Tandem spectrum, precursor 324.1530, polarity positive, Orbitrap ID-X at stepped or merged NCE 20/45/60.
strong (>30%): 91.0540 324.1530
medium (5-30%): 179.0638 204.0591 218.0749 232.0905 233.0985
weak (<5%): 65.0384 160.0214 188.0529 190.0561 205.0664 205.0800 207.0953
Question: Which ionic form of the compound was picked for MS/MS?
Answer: [M+H]+
Question: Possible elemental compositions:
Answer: C19H21N3S (+0.3 ppm), C9H19F2N9S (+1.6 ppm), C8H21ClF3N7O (+2.8 ppm), C10H22ClN7O3 (-4.8 ppm); 17 CHNOPSFCl formulas within 5 ppm
Question: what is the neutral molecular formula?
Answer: C19H21N3S
Question: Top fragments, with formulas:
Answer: 233.0985 C12H15N3S+; 232.0905 C12H14N3S+; 91.0540 C7H7+
Question: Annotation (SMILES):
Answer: CCN(Cc1ccccc1)c1ncnc2sc3c(c12)CCCC3
